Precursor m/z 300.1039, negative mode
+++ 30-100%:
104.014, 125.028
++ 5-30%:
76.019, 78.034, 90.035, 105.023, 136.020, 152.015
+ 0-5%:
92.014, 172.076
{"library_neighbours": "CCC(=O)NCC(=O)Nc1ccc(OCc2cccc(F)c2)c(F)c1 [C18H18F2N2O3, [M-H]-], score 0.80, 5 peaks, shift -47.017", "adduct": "[M-H]-", "formula": "C17H16FNO3", "fragments": "152.015 C7H3FNO2-, 136.020 C7H3FNO-, 125.028 C6H4FNO-, 105.023 C6H3NO-, 104.014 C6H2NO-, 90.035 C6H4N-, 78.034 C5H4N-, 76.019 C5H2N-", "smiles": "Cc1cc2c(cc1C)C(C(=O)Nc1ccc(O)cc1F)CO2", "instrument": "Bruker timsTOF Pro 2", "collision_energy": "60 eV", "ccs": "198.2"}
